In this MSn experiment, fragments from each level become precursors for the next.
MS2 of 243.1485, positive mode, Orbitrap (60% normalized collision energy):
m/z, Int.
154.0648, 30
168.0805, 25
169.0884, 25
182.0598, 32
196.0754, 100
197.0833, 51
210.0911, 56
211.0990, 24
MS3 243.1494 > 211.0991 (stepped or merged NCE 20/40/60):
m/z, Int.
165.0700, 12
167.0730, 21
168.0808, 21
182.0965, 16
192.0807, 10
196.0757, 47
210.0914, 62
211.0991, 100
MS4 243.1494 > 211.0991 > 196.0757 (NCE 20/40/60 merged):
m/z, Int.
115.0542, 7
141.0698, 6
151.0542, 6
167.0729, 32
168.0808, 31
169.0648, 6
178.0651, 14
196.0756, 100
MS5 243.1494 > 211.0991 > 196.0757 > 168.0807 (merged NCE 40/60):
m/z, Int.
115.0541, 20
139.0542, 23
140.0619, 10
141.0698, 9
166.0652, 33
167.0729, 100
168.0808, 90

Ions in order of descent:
C15H19N2O+ -(CH6N)-> C14H13NO+ -(CH3)-> C13H10NO+ -(CO)-> C12H10N+
Fragmented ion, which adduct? [M+H]+
Composition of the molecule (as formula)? C15H18N2O
Structure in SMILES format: CC=C1C2C=C(C)CC1(N)c1ccc(=O)[nH]c1C2
Q: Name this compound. Huperzine A
